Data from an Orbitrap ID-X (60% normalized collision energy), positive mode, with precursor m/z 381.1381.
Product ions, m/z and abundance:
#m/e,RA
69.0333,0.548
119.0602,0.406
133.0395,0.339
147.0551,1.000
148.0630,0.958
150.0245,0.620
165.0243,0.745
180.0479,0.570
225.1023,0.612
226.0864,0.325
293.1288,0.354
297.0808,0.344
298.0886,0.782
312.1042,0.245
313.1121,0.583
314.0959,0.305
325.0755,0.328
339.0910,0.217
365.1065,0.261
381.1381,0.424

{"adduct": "[M+H]+", "candidate_formulas": "C20H20N4O2S (+0.3 ppm), C16H29Cl2F3S (-2.9 ppm), C11H21ClN8O5 (-4.0 ppm); 65 CHNOPSFCl formulas within 5 ppm", "formula": "C20H20N4O2S", "fragments": "313.1121 C16H17N4OS+, 297.0808 C15H13N4OS+, 69.0333 C4H5O+", "smiles": "COc1ccc(N(C)c2nnc(-c3ccc(NC(=O)C4CC4)cc3)s2)cc1"}
